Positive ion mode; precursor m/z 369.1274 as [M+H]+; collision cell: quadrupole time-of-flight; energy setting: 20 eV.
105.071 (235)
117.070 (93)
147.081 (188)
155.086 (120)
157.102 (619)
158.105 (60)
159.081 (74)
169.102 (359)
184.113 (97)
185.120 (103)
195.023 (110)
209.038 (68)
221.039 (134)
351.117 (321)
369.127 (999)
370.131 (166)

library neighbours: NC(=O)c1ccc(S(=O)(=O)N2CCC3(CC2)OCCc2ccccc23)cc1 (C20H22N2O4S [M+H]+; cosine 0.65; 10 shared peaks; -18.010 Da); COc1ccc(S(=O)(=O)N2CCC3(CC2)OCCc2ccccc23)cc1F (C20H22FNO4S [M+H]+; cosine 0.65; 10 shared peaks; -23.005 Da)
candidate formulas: C18H14F2N6O (+1.1 ppm), C20H20N2O3S (+1.8 ppm), C10H21FN8O2S2 (-3.2 ppm), C20H17FN2O4 (+7.8 ppm), C17H22Cl2N4O (+8.3 ppm); 115 CHNOPSFCl formulas within 10 ppm
formula: C20H20N2O3S
smiles: c12ccccc1C1(CCN(S(=O)(=O)c3cccc(C#N)c3)CC1)OCC2
name: 3-({3,4-dihydrospiro[2-benzopyran-1,4'-piperidin]-1'-yl}sulfonyl)benzonitrile
